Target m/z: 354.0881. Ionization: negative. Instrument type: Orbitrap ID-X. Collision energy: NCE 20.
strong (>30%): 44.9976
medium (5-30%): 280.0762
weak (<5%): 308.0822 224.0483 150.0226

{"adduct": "[M+HCOO]-", "formula": "C12H15N5O3S", "name": "4-{[5-methyl-2-(1H-tetrazol-1-yl)phenyl]sulfonyl}morpholine", "smiles": "Cc1ccc(-n2cnnn2)c(S(=O)(=O)N2CCOCC2)c1"}
